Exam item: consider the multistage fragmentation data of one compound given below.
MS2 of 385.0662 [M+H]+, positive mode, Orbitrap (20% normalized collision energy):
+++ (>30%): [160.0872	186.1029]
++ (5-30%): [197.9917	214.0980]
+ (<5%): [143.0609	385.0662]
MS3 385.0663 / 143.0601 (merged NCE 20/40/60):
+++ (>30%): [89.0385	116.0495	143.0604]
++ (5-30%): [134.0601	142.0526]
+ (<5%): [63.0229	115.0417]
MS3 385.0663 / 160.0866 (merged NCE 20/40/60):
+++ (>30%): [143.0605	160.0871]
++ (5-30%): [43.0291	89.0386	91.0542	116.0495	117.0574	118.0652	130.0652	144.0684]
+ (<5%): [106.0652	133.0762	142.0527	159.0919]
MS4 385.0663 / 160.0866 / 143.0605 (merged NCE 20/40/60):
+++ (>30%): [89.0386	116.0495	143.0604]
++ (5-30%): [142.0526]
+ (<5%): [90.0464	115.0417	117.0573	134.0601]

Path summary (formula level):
C18H18BrN4O+, minus C9H11BrN2O gives C9H7N2+
C18H18BrN4O+, minus C9H8BrNO gives C9H10N3+, minus H3N gives C9H7N2+
Formula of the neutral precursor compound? C18H17BrN4O. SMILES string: Brc1ccc(NC(C)C(=O)NN=Cc2c[nH]c3ccccc23)cc1.
